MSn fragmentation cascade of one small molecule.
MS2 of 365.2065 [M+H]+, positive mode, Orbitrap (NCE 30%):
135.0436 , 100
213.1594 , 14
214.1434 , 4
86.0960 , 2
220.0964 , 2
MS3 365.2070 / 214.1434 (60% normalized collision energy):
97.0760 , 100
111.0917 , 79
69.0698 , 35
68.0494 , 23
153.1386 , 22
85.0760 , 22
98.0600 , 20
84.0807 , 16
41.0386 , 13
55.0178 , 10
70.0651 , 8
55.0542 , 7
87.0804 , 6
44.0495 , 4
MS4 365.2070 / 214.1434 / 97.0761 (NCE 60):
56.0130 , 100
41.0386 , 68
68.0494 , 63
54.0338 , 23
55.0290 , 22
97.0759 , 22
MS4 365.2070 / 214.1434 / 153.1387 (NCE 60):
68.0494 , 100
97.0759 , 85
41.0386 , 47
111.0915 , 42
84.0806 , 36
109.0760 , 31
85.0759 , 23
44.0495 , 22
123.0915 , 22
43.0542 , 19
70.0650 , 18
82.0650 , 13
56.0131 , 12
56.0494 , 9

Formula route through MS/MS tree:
C19H29N2O5+, minus C8H9NO2 gives C11H20NO3+
1. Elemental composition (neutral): C19H28N2O5
2. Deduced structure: COC(=O)C(CC(C)C)NC(=O)CCCNC(=O)c1ccc(OC)cc1
3. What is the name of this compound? methyl N-(4-(((4-methoxyphenyl)carbonyl)amino)butanoyl)leucinate
